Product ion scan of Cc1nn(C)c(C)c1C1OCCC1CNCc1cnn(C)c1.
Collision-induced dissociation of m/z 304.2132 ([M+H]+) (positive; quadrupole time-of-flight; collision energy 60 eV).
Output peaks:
         m/z    INTENSITY          Ion
     82.0649            3       C5H8N+
     94.0658            5       C6H8N+
     95.0609          100      C5H7N2+
    108.0813            5      C7H10N+
    109.0757            3      C6H9N2+
    111.0920            8     C6H11N2+
    123.0918            8     C7H11N2+
    135.0920           15     C8H11N2+
    137.1084            7     C8H13N2+
    147.0915            2     C9H11N2+
    149.1074            8     C9H13N2+
    179.1180            3   C10H15N2O+
    181.1357            3   C10H17N2O+
Collision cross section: 165.5
